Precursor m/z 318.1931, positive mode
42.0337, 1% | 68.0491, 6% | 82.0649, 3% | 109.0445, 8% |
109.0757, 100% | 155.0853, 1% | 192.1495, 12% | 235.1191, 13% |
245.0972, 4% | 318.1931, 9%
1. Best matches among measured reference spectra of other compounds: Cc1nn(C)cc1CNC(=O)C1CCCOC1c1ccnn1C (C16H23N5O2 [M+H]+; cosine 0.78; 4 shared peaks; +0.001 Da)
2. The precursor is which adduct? [M+H]+
3. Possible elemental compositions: C11H26F3N5S (-0.9 ppm), C16H23N5O2 (+2.0 ppm), C14H28N3O3P (-3.2 ppm), C16H31NOS2 (+3.5 ppm), C13H27ClF3N3 (+4.0 ppm); 9 CHNOPSFCl formulas within 5 ppm
4. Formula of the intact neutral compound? C16H23N5O2
5. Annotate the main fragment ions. 192.1495 C11H18N3+, 109.0757 C6H9N2+, 68.0491 C4H6N+
6. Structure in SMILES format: COc1cnc(OC2CCN(Cc3cn(C)nc3C)CC2)nc1
7. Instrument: Orbitrap ID-X
8. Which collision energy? NCE 15/20/60 merged
